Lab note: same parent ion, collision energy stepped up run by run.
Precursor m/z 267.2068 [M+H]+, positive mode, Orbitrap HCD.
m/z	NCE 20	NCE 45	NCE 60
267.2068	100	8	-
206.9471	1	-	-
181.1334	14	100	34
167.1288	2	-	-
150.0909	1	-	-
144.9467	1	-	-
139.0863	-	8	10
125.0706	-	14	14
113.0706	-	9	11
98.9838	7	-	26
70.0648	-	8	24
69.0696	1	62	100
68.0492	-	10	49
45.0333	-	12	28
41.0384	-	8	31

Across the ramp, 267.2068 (C15H27N2O2+) is the base peak at the low end and 69.0696 (C5H9+) at the high end.
1. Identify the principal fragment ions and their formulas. 181.1334 C10H17N2O+, 139.0863 C7H11N2O+, 125.0706 C6H9N2O+, 113.0706 C5H9N2O+, 70.0648 C4H8N+, 69.0696 C5H9+, 68.0492 C4H6N+, 45.0333 C2H5O+
2. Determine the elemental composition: C15H26N2O2
3. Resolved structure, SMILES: CC(C)C1COC(C(C)(C)C2=NC(C(C)C)CO2)=N1
